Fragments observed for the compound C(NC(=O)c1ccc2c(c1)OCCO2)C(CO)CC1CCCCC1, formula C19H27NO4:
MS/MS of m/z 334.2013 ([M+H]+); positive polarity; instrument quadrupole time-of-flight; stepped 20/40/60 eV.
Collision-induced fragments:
**Low abundance (below 5%)** 79.0543, 154.1594
**Less abundant (5-30%)** 107.0131, 135.0446, 334.2018
**Abundant (above 30% of base peak)** 163.0396
CCS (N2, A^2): 188.4
